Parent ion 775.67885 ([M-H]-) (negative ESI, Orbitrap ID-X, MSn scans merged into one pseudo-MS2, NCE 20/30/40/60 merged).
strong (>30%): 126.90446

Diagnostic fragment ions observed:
126.90446 = iodide
Elemental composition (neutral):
C15H11I4NO4
Functional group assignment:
carboxylic acid; phenol; primary amine; benzene ring
Q: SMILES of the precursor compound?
NC(Cc1cc(I)c(Oc2cc(I)c(O)c(I)c2)c(I)c1)C(=O)O
Identify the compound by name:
L-thyroxine
